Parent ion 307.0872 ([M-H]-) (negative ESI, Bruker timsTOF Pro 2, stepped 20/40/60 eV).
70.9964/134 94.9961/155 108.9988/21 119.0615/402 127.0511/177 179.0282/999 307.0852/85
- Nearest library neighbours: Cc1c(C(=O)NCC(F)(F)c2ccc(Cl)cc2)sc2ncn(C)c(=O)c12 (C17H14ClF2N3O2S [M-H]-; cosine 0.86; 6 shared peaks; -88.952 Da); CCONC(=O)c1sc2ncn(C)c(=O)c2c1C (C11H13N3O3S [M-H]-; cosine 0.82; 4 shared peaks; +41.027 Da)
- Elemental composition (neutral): C13H16N4O3S
- Inferred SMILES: CC(=O)NCCNC(=O)c1sc2ncn(C)c(=O)c2c1C
- Which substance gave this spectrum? N-[2-({3,5-dimethyl-4-oxo-3H,4H-thieno[2,3-d]pyrimidin-6-yl}formamido)ethyl]acetamide
